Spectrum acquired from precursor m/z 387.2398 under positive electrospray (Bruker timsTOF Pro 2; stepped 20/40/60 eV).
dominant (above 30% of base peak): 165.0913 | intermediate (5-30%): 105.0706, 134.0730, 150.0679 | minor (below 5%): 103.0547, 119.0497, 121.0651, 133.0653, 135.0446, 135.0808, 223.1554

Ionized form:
[M+H]+
Which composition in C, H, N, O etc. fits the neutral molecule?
C21H30N4O3
What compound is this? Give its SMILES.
O(C)c1ccc(C(C)NC2CCN(c3nccn(CC)c3=O)CC2)cc1OC
